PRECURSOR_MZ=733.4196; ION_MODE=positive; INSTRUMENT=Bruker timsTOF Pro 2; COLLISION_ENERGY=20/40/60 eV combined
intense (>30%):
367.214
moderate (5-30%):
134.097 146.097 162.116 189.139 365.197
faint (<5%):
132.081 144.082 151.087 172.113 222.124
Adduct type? [2M+H]+
Which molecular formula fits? C21H26N4O2
Determine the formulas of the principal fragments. 367.214 C21H27N4O2+, 365.197 C21H25N4O2+, 189.139 C12H17N2+, 162.116 C10H14N2+, 151.087 C8H11N2O+, 146.097 C10H12N+, 134.097 C9H12N+
Connectivity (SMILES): CC(C(=O)Nc1cccc(C(=O)NC)c1)N1CCN(C)c2ccccc2C1
